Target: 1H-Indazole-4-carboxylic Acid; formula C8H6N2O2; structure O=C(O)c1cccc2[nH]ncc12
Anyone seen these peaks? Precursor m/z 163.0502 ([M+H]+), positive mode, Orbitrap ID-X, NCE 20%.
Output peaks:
| mz | RA | assignment |
| ---: | ---: | ---: |
| 92.0492 | 5 |  |
| 119.0601 | 25 | C7H7N2+ |
| 145.0395 | 5 | C8H5N2O+ |
| 163.0502 | 100 | C8H7N2O2+ |
